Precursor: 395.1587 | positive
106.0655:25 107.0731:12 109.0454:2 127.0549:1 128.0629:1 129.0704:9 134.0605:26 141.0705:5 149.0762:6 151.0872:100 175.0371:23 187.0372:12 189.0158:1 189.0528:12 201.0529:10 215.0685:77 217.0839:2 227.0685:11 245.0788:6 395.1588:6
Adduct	[M+H]+
Formula	C20H21F3N2O3
Rdbe	10
Smiles	Cc1ccncc1CC(=O)NC1(c2cccc(OC(F)(F)F)c2)CCOCC1
Name	2-(4-methylpyridin-3-yl)-N-{4-[3-(trifluoromethoxy)phenyl]oxan-4-yl}acetamide
Instrument	Bruker timsTOF Pro 2
Collision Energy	40 eV
Ccs	188.3
